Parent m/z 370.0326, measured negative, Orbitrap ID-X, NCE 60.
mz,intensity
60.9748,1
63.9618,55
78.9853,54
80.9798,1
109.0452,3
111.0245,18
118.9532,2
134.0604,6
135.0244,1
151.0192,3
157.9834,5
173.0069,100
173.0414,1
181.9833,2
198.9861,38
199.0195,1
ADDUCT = [M+Cl]-
FORMULA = C16H14FNO4S
FRAGMENTS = 134.0604 C8H8NO-, 78.9853 CH3O2S-, 63.9618 O2S-
SMILES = CC(=O)c1cccc(NC(=O)CS(=O)(=O)c2ccc(F)cc2)c1
